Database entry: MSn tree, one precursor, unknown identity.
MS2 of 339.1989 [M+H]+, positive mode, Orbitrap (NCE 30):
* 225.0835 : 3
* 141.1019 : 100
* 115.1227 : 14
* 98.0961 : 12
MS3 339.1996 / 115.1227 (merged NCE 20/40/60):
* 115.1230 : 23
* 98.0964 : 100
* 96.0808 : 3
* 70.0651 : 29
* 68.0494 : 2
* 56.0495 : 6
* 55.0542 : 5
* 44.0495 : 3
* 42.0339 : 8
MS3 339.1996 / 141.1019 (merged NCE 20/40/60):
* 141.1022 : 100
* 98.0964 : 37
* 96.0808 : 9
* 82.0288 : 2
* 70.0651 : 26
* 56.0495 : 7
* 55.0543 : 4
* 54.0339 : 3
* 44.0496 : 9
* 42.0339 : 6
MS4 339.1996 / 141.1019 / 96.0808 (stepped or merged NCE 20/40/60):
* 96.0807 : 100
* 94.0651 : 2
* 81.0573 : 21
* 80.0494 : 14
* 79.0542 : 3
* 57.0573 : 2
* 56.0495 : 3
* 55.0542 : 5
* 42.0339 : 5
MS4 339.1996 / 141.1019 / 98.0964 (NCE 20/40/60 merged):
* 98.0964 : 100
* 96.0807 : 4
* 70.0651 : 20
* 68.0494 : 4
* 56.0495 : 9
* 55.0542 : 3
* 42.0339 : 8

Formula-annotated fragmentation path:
C17H25F2N4O+, minus C11H10F2N2O gives C6H15N2+
C17H25F2N4O+, minus C10H12F2N2 gives C7H13N2O+, minus CH3NO gives C6H10N+
C17H25F2N4O+, minus C10H12F2N2 gives C7H13N2O+, minus CHNO gives C6H12N+
{"formula": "C17H24F2N4O", "smiles": "CN1CCCC1CNC(=O)NC1CCN(c2ccc(F)cc2F)C1"}
